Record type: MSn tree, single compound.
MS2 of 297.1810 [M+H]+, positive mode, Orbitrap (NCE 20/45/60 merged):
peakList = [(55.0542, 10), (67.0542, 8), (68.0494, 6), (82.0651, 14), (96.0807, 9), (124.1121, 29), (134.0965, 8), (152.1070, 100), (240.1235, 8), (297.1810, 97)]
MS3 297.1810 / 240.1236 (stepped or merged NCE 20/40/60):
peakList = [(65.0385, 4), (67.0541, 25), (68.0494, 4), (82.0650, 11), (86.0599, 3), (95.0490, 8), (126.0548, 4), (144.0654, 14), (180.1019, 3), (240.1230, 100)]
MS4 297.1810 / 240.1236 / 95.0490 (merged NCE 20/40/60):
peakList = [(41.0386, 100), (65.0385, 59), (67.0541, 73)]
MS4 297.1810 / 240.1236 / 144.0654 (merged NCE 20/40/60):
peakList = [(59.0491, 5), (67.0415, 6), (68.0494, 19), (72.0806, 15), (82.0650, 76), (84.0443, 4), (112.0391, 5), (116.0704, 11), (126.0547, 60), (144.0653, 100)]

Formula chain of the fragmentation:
C15H25N2O4+, minus C3H7N gives C12H18NO4+, minus C6H11NO3 gives C6H7O+
C15H25N2O4+, minus C3H7N gives C12H18NO4+, minus C6H8O gives C6H10NO3+
- Identify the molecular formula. C15H24N2O4
- Structure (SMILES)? COC(=O)C1CC(O)CN1C(=O)C1CCN(C2CC2)CC1
